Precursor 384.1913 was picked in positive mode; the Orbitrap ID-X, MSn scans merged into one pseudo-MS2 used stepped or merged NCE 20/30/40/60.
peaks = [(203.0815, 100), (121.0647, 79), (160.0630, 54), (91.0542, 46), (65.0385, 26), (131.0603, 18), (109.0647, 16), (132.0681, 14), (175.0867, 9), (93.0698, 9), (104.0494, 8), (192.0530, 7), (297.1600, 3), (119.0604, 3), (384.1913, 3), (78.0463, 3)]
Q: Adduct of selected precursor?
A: [M+H]+
Q: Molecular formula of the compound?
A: C21H25N3O4
Q: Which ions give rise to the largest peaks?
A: 203.0815 C11H11N2O2+, 160.0630 C9H8N2O+, 121.0647 C8H9O+, 91.0542 C7H7+, 65.0385 C5H5+
Q: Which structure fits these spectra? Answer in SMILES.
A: COc1ccccc1CN(CCO)C(=O)c1ccc2c(c1)NC(=O)C(C)N2C
